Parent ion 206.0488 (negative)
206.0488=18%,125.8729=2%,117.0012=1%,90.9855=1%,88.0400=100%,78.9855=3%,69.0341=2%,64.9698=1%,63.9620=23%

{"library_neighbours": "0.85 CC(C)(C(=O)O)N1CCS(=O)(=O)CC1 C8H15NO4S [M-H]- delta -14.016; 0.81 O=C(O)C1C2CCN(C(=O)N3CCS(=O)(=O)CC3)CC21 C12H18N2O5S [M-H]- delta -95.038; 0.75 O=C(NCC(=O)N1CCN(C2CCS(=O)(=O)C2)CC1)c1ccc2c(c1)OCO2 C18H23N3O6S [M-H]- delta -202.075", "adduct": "[M-H]-", "formula": "C7H13NO4S", "smiles": "CN(CC(=O)O)C1CCS(=O)(=O)C1", "instrument": "Orbitrap ID-X, MSn scans merged into one pseudo-MS2", "collision_energy": "stepped or merged NCE 15/20/40/60"}
